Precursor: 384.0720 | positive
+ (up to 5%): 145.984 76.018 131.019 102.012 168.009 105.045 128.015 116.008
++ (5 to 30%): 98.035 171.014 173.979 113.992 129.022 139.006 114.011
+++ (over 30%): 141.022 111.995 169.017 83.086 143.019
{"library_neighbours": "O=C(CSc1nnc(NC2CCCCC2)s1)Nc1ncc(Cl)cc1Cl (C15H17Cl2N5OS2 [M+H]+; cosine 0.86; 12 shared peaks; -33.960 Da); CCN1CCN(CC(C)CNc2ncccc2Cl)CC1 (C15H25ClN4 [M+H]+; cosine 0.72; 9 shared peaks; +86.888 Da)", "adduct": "[M+H]+", "formula": "C15H18ClN5OS2", "smiles": "O=C(CSc1nnc(NC2CCCCC2)s1)Nc1ccc(Cl)cn1", "instrument": "Bruker timsTOF Pro 2", "collision_energy": "60 eV", "ccs": "194.2"}
